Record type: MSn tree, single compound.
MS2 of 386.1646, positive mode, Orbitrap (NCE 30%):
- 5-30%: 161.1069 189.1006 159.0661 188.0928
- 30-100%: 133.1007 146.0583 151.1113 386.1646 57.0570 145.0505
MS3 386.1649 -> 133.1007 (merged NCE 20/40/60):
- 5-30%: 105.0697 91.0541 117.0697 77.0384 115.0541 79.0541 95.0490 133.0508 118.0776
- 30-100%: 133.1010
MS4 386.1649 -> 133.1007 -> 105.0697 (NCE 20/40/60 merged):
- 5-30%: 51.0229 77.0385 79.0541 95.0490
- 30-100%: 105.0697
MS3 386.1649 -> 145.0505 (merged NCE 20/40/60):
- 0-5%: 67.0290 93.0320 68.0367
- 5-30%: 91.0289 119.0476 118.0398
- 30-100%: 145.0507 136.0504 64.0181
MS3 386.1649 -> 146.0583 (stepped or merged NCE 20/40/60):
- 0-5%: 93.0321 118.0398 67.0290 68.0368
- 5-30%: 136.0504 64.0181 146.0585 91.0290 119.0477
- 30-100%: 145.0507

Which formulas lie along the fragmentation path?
C19H24N5O2S+ -(C9H11N5O2S)-> C10H13+ -(C2H4)-> C8H9+
C19H24N5O2S+ -(C12H19NO2S)-> C7H5N4+
C19H24N5O2S+ -(C12H18NO2S)-> C7H6N4+
{"adduct": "[M+H]+", "formula": "C19H23N5O2S", "smiles": "Cc1cc(C)c(C)c(S(=O)(=O)N(C)C2CN(c3nccnc3C#N)C2)c1C"}
